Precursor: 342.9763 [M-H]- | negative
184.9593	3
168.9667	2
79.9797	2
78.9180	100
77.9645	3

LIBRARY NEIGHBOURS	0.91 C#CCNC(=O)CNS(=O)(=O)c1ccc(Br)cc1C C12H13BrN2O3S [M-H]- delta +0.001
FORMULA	C12H13BrN2O3S
PRECURSOR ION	C12H12BrN2O3S-
FRAGMENTS	78.9180 Br-; 77.9645 NO2S-
SMILES	Cc1cc(CNS(=O)(=O)c2ccc(Br)cc2C)on1
INSTRUMENT	Bruker timsTOF Pro 2
COLLISION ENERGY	60 eV
CCS	166.8
